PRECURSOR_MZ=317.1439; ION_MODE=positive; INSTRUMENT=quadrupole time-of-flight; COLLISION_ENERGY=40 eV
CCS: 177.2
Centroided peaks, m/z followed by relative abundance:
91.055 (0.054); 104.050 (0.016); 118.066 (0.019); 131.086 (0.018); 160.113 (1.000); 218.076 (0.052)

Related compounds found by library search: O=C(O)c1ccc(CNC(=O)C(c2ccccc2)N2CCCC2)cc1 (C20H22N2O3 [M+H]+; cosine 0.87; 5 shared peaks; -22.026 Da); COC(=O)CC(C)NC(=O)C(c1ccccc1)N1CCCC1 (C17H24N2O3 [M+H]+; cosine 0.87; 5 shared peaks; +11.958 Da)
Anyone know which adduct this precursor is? [M+H]+
Monoisotopic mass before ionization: 316.1358
Give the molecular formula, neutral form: C16H20N4OS
Peak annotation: 218.076 C11H12N3S+; 160.113 C11H14N+; 91.055 C7H7+
Any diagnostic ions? 91.055 = benzyl/tropylium
Annotated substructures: amide, tertiary amine, benzene ring, pyrrolidine
Best-matching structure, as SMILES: CCc1nnc(NC(=O)C(c2ccccc2)N2CCCC2)s1
